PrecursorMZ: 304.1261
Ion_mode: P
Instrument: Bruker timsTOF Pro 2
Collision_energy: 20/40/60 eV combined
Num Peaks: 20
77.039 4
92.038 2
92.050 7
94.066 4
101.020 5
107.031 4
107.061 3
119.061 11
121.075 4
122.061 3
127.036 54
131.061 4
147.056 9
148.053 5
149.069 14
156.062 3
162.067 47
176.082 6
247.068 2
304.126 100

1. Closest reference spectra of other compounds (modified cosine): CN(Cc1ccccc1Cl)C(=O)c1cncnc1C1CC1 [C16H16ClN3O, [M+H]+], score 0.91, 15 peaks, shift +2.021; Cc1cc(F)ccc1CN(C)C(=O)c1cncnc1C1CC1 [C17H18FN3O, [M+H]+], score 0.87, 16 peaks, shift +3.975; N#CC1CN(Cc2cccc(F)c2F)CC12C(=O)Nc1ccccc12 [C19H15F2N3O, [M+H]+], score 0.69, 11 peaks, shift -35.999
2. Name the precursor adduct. [M+H]+
3. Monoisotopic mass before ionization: 303.1183
4. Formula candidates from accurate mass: C16H15F2N3O (+1.7 ppm), C8H22FN5O2S2 (-3.5 ppm), C16H18FN3S (-5.7 ppm); 33 CHNOPSFCl formulas within 10 ppm
5. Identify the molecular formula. C16H15F2N3O
6. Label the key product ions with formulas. 176.082 C9H10N3O+, 162.067 C8H8N3O+, 147.056 C8H7N2O+, 127.036 C7H5F2+, 77.039 C6H5+
7. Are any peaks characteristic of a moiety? 77.039 = phenyl
8. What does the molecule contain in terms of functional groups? amide, benzene ring, pyrimidine, aryl fluoride
9. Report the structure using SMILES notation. C1(c2ncncc2C(=O)N(C)Cc2ccc(F)c(F)c2)CC1
10. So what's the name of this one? 4-cyclopropyl-N-[(3,4-difluorophenyl)methyl]-N-methylpyrimidine-5-carboxamide
